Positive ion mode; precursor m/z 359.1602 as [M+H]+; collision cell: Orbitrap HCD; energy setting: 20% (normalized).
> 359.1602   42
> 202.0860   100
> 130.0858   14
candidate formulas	C19H22N2O5 (+0.1 ppm), C25H20F2 (-1.1 ppm), C22H27ClS (+2.0 ppm), C13H28Cl2N4O3 (-2.6 ppm); 36 CHNOPSFCl formulas within 5 ppm
formula	C19H22N2O5
fragments	202.0860 C12H12NO2+; 130.0858 C6H12NO2+
rdbe	10
smiles	CC(C)C(C(=O)N1CCC(C)(C(=O)O)C1)N1C(=O)c2ccccc2C1=O
